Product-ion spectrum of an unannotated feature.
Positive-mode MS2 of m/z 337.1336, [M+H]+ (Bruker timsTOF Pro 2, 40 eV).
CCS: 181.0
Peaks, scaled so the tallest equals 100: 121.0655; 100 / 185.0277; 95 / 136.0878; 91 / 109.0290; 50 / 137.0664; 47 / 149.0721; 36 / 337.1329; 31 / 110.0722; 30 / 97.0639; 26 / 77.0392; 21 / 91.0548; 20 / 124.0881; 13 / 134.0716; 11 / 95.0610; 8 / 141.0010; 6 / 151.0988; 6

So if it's [M+H]+, the molecule itself is 337.1336 - 1.0073 = 336.1263 Da.
formula_candidates=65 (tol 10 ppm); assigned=C15H20N4O3S; error=+2.1 ppm; rdbe=8
MS2 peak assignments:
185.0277 C8H9O3S+, loss of C7H12N4
136.0878 C7H10N3+, loss of C8H11NO3S
121.0655 C8H9O+, loss of C7H12N4O2S
110.0722 C5H8N3+, loss of C10H13NO3S
77.0392 C6H5+, loss of C9H16N4O3S; phenyl
The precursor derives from 4-ethoxy-N-{3-methyl-5H,6H,7H,8H-[1,2,4]triazolo[4,3-a]pyridin-6-yl}benzene-1-sulfonamide (C15H20N4O3S), SMILES CCOc1ccc(S(=O)(=O)NC2CCc3nnc(C)n3C2)cc1.
